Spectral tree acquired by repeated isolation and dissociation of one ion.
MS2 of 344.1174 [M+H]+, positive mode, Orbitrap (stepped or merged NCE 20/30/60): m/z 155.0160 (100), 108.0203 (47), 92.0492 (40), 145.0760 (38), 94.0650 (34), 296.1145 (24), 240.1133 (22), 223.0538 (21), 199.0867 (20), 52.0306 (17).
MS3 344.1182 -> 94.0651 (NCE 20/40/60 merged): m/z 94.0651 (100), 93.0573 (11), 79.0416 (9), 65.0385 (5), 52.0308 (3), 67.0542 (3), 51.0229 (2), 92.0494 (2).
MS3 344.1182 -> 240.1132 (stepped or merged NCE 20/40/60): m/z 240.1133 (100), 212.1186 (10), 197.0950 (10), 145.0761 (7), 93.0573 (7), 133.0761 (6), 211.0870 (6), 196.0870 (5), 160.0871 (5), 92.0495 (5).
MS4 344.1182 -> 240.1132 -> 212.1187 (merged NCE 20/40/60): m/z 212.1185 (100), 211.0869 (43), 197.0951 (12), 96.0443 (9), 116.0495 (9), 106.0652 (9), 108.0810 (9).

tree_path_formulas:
C16H18N5O2S+ -(C10H10N4O2S)-> C6H8N+
1. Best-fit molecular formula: C16H17N5O2S
2. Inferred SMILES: C(c1ccncc1)n1nnc(NC(=O)c2ccc(CSC)o2)c1C
